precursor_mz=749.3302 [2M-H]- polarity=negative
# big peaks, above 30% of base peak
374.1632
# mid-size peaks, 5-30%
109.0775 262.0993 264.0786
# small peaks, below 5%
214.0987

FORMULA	C21H21N5O2
GROUPS	amide, benzene ring, pyridine, pyrazole
SMILES	CCCc1cc(C(=O)Nc2ccc3c(c2)CCN3C(=O)c2cccnc2)[nH]n1
INSTRUMENT	Bruker timsTOF Pro 2
COLLISION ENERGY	60 eV
CCS	281.1
